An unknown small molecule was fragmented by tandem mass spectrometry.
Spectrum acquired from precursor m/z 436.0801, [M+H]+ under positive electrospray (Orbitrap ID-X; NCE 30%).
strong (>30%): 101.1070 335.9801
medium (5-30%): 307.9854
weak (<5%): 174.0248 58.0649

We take [M+H]+, so the intact neutral weighs 436.0801 - 1.0073 = 435.0728 Da.
The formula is C18H22BrN5OS (0.0 ppm, RDBE 10).
My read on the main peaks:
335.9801 C13H11BrN3OS+, loss of C5H12N2
307.9854 C12H11BrN3S+, loss of C6H12N2O
101.1070 C5H13N2+, loss of C13H10BrN3OS
Possible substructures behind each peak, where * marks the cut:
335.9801 *C(c1cccc(Br)c1)c1sc2nc(CC)nn2c1O
101.1070 *N1CCN(C)CC1
Answer: C18H22BrN5OS, CCc1nc2sc(C(c3cccc(Br)c3)N3CCN(C)CC3)c(O)n2n1
